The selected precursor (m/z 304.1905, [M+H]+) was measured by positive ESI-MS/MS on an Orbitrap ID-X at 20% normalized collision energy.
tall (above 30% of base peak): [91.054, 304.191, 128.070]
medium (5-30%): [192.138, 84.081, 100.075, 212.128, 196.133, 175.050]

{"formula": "C18H25NO3", "smiles": "O=C(C1CCCOC1)N1CCC(OCc2ccccc2)CC1"}
